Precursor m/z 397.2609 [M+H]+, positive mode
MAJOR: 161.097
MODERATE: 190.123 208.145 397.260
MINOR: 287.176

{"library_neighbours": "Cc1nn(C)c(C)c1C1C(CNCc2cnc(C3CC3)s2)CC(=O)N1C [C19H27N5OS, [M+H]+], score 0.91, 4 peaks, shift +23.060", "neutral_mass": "396.2525", "candidate_formulas": "C23H32N4O2 (+2.8 ppm), C18H38FN2O4P (-4.3 ppm), C20H38F2O3S (+6.7 ppm), C21H31F3N4 (+8.9 ppm); 44 CHNOPSFCl formulas within 10 ppm", "formula": "C23H32N4O2", "precursor_ion": "C23H33N4O2+", "smiles": "Cc1nn(C)c(C)c1C1C(CNCc2cccc3c2OC(C)(C)C3)CC(=O)N1C", "instrument": "Bruker timsTOF Pro 2", "collision_energy": "20 eV", "ccs": "197.1"}
